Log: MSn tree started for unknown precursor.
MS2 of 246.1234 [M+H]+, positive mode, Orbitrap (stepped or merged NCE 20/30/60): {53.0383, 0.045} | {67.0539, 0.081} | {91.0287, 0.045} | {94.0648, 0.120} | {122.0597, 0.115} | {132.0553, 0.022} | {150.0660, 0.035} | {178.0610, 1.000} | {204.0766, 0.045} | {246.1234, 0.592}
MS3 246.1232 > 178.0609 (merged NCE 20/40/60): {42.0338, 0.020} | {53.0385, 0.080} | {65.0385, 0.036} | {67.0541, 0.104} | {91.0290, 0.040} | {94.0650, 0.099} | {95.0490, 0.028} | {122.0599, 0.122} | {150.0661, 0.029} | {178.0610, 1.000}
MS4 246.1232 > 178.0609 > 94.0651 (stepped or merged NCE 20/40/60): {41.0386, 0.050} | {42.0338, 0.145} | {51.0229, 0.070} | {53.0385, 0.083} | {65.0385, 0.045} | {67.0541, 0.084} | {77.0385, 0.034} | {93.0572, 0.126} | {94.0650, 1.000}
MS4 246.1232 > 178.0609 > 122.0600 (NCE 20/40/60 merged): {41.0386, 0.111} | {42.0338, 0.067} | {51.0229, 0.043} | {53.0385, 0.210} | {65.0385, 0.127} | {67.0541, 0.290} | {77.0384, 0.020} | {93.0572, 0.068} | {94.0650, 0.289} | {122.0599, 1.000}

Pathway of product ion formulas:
C13H16N3O2+ -(C5H8)-> C8H8N3O2+ -(CN2O)-> C7H8NO+
1. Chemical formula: C13H15N3O2
2. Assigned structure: Cc1cc(C(=O)O)c2cnn(C3CCCC3)c2n1
